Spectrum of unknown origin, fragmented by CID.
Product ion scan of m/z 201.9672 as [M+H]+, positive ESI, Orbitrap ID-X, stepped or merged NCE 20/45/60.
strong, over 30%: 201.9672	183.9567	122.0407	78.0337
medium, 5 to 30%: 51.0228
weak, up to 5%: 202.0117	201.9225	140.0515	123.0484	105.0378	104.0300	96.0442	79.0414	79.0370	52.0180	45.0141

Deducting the [M+H]+ adduct from the precursor gives 201.9672 - 1.0073 = 200.9599 Da.
Allowing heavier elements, C5H5BBrNO2 fits at +1.3 ppm (RDBE 4).
My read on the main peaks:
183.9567 C5H4BBrNO+, loss of water (H2O)
122.0407 C5H5BNO2+, loss of hydrogen bromide (BrH)
78.0337 C5H4N+, loss of BBrH2O2
Fragment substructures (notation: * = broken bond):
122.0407 *c1ccc(B(O)O)cn1
78.0337 *c1ccc(*)nc1
Final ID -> OB(O)c1ccc(Br)nc1 | C5H5BBrNO2
So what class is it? Organoheterocyclic compounds > Pyridines and derivatives > Halopyridines
